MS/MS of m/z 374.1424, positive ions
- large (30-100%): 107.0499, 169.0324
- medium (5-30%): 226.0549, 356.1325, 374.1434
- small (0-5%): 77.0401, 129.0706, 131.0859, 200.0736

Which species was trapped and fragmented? [M+H]+. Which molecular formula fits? C20H23NO4S. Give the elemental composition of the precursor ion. C20H24NO4S+. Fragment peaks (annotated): 356.1325 C20H22NO3S+; 226.0549 C10H12NO3S+; 169.0324 C8H9O2S+; 77.0401 C6H5+. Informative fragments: 77.0401 = phenyl. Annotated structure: CN(Cc1ccc(S(C)(=O)=O)cc1)C(=O)C1(O)CCc2ccccc2C1. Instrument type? Bruker timsTOF Pro 2. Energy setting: 20/40/60 eV combined. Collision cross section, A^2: 194.1.
